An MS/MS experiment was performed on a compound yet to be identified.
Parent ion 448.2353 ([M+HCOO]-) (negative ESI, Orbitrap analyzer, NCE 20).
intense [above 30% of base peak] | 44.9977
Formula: C24H29N5O
Smiles: O=C(NCc1cccc(Cn2cnc3ccccc32)c1)NC1CCN2CCCC2C1
